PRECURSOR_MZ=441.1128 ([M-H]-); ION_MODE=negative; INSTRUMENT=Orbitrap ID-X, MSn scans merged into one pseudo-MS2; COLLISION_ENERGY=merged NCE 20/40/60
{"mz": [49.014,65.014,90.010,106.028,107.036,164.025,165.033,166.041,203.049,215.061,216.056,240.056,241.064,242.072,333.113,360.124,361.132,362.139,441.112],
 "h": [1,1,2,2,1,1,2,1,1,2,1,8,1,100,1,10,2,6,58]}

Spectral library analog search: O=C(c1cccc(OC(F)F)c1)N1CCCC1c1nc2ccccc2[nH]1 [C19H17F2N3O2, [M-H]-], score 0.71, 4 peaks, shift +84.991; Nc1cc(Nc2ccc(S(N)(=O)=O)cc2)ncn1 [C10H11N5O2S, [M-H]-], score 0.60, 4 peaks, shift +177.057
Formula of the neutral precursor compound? C23H18N6O2S
Give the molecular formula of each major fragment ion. 362.139 C23H16N5-; 360.124 C23H14N5-
Class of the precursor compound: Organoheterocyclic compounds > Diazines > Pyrimidines and pyrimidine derivatives
Tentative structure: c1cc(S(N)(=O)=O)ccc1Nc1nc(-c2cccc(-c3ccccc3)c2)c2[nH]cnc2n1
Compound: CDK2 inhibitor 73
